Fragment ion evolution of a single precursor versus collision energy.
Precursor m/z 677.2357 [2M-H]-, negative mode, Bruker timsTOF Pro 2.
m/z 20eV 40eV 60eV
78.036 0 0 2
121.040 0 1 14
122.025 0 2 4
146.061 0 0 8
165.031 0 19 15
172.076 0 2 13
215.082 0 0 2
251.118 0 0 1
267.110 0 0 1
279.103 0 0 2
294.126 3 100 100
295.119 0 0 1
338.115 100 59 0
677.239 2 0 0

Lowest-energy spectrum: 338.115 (C18H16N3O4-) on top. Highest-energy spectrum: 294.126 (C17H16N3O2-) on top.
Formula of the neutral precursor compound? C18H17N3O4. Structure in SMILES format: CC(NC(=O)c1ccc(C(=O)O)nc1)c1ccc2c(c1)CCC(=O)N2.
